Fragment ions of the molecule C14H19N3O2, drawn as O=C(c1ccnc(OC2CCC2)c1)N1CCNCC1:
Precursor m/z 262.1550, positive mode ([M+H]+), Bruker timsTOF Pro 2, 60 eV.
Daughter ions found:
m/z|Relative|Annotation
94.030|100|C5H4NO+
122.024|46|C6H4NO2+
78.035|32|C5H4N+
95.037|30|C5H5NO+
96.045|25|C5H6NO+
80.051|12|C5H6N+
77.039|12|
92.050|11|C6H6N+
CCS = 167.5
